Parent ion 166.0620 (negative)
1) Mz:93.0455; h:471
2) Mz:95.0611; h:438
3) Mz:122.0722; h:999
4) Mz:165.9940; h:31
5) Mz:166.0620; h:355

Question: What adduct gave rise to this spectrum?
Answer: [M-H]-
Question: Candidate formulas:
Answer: C7H9N3O2 (-1.2 ppm)
Question: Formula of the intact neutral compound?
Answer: C7H9N3O2
Question: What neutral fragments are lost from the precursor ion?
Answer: CO2 (carbon dioxide) to 122.0722
Question: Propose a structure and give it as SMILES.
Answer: c1nc(C)cc(NCC(=O)O)n1
Question: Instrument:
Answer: Orbitrap ID-X
Question: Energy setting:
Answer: 20% (normalized)
